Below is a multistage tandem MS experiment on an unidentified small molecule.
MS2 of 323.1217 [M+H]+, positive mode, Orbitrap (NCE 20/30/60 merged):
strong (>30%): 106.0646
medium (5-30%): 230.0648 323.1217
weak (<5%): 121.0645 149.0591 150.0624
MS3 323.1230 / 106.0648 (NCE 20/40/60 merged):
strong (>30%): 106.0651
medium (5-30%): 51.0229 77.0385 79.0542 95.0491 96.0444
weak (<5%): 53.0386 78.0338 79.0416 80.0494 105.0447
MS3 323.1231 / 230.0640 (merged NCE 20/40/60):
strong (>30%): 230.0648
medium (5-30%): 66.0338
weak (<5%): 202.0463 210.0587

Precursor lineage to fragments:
C14H14F3N6+, minus C7H6F3N5 gives C7H8N+
C14H14F3N6+, minus C6H7N gives C8H7F3N5+
{"formula": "C14H13F3N6", "smiles": "CN(CCc1ccncc1)c1ccc2nnc(C(F)(F)F)n2n1"}
